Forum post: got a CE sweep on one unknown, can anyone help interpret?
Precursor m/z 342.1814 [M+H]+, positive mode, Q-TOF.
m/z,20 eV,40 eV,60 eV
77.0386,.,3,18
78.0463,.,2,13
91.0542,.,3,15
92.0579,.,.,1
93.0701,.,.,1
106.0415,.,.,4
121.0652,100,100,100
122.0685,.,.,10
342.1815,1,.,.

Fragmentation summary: 121.0652 C8H9O+, 91.0542 C7H7+, 78.0463 C6H6+, 77.0386 C6H5+
Which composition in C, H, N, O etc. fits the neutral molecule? C19H23N3O3
Proposed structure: COc1ccc(CN(C)CC(=O)Nc2ccc(NC(C)=O)cc2)cc1
